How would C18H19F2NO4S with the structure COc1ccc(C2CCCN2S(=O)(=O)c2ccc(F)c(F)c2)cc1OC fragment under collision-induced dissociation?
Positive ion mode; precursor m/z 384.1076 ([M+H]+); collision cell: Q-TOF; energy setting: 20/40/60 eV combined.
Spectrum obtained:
191.108, 100; 160.089, 29 [C11H12O+]; 246.040, 18 [C10H10F2NO2S+]; 145.065, 12; 113.020, 7 [C6H3F2+]; 159.081, 7; 176.085, 7; 176.982, 6 [C6H3F2O2S+]
Ion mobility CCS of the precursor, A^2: 191.2
